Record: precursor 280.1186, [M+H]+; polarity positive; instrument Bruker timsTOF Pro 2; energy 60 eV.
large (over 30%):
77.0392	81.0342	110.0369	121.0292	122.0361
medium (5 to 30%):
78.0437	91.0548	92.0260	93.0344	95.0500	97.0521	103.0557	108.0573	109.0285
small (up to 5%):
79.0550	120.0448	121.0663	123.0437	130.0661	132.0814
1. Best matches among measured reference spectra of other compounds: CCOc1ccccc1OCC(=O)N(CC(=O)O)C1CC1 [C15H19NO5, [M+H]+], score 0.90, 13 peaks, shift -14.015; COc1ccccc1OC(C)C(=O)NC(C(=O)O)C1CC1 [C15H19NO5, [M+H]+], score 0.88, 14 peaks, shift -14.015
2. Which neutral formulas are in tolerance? C15H21NS2 (-0.8 ppm), C14H17NO5 (+2.3 ppm), C7H15ClFN9 (-3.5 ppm), C8H18N5O4P (+6.0 ppm), C12H14FN5O2 (-6.6 ppm); 19 CHNOPSFCl formulas within 10 ppm
3. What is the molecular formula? C14H17NO5
4. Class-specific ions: 77.0392 = phenyl
5. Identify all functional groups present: carboxylic acid; amide; benzene ring
6. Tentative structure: CCOc1ccccc1OCC(=O)NC1(C(=O)O)CC1
